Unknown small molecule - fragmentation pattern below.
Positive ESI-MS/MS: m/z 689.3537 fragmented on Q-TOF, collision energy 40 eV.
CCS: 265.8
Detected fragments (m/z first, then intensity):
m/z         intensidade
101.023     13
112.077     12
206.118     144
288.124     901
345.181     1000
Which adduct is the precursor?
[2M+H]+
Which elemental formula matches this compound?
C19H24N2O4
Which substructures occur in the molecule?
ester; amide; lactam; benzene ring
Please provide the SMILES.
CCOC(=O)C1CCN(C(=O)C2CC(=O)N(CC)C2)c2ccccc21
